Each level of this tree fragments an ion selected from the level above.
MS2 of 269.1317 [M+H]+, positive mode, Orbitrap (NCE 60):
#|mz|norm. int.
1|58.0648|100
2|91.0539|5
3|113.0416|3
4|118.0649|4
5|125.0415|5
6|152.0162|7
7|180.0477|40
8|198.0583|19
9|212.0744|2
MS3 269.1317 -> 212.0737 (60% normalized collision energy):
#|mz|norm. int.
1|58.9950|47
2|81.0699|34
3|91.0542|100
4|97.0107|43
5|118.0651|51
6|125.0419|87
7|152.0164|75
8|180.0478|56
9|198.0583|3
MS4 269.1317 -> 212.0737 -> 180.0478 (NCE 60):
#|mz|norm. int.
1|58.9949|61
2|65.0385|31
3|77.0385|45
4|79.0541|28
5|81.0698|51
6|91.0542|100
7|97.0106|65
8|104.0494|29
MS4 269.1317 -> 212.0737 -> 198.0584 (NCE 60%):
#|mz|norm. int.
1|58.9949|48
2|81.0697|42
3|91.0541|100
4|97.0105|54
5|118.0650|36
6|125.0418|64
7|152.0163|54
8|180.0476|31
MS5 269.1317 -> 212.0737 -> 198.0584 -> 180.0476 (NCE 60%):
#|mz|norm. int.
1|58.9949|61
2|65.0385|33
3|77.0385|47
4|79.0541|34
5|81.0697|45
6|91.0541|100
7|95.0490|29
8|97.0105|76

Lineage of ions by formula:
C13H21N2O2S+ -(C3H7N)-> C10H14NO2S+ -(CH4O)-> C9H10NOS+
C13H21N2O2S+ -(C3H7N)-> C10H14NO2S+ -(CH2)-> C9H12NO2S+ -(H2O)-> C9H10NOS+
State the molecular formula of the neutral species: C13H20N2O2S. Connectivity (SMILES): COC(=O)c1c(N)sc2c1CC(C)(C)NC2(C)C.
